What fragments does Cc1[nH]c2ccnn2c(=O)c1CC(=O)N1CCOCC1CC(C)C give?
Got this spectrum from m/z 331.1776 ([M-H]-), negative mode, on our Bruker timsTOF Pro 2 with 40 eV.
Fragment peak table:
strong (>30%): 188.047 [C9H6N3O2-] 160.052 [C8H6N3O-]
medium (5-30%): 132.045
weak (<5%): 187.039 331.176 [C17H23N4O3-] 90.035
